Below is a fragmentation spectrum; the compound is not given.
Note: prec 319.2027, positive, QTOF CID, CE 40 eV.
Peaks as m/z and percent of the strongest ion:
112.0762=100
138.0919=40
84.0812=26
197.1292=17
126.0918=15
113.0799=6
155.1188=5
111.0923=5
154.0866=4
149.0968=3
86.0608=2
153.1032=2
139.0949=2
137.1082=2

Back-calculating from [M+H]+, 319.2027 - 1.0073 yields a neutral mass of 318.1954 Da.
For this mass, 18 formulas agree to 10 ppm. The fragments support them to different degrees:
C15H27FN2O4 -0.2 ppm, 95%
C18H26N2O3 +3.4 ppm, 97%
C12H27N6O2P +6.6 ppm, 97%
C11H23FN8O2 +8.2 ppm, 97%
Result: C18H26N2O3 (+3.4 ppm, RDBE 7). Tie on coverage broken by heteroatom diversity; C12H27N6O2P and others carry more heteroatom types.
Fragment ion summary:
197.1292 C10H17N2O2+, loss of C8H10O
138.0919 C8H12NO+, loss of C10H15NO2
126.0918 C7H12NO+, loss of C11H15NO2
112.0762 C6H10NO+, loss of C12H17NO2
84.0812 C5H10N+, loss of C13H17NO3; tetrahydropyridinium (piperidine type)
Everything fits CC(=O)N1CCCC(C(=O)NCCOc2cc(C)cc(C)c2)C1, a C18H26N2O3 molecule.
